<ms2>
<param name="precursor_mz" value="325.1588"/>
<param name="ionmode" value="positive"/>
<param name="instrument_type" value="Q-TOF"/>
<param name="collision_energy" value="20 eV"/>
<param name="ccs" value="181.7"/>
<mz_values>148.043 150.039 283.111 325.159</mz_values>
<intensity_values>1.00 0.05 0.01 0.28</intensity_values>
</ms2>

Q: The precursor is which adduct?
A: [M+H]+
Q: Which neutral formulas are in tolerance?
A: C16H22ClFN4 (-0.6 ppm), C16H24N2O3S (+2.3 ppm), C13H22F2N2O5 (+5.7 ppm); 39 CHNOPSFCl formulas within 10 ppm
Q: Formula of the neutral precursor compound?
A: C16H24N2O3S
Q: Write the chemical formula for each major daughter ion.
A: 148.043 C5H10NO2S+
Q: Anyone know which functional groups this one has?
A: amide, sulfone, tertiary amine, benzene ring
Q: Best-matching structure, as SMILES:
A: C1CN(CC(=O)Nc2c(C)cccc2C(C)C)CCS1(=O)=O
